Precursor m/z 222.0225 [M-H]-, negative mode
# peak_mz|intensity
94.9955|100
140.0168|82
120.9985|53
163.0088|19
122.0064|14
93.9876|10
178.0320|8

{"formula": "C10H9NO3S", "neutral_losses": "CO2 (carbon dioxide) to 178.0320", "smiles": "CC1Sc2ccc(C(=O)O)cc2NC1=O", "name": "2-methyl-3-oxo-3,4-dihydro-2H-1,4-benzothiazine-6-carboxylic acid", "instrument": "Orbitrap ID-X", "collision_energy": "60% (normalized)"}
